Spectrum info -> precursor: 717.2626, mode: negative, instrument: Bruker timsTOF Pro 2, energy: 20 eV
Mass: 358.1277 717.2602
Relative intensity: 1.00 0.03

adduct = [2M-H]-
formula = C17H20F3NO4
